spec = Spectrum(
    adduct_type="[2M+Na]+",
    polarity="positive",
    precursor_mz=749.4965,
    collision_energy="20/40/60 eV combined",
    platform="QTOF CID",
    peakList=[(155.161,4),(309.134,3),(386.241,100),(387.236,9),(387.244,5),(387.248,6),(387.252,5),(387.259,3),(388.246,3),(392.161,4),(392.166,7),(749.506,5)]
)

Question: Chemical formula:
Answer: C20H33N3O3
